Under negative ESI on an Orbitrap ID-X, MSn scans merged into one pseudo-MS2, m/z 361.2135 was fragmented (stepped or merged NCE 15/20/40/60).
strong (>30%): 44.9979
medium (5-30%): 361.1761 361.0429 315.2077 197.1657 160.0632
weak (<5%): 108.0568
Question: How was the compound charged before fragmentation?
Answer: [M+HCOO]-
Question: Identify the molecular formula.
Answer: C19H28N2O2
Question: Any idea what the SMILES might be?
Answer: CC(C)CC(C)C(=O)NC1CCN(C(=O)C2C=CC=CC=C2)C1
Question: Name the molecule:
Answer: N-[(3S)-1-(cyclohepta-2,4,6-triene-1-carbonyl)pyrrolidin-3-yl]-2,4-dimethylpentanamide
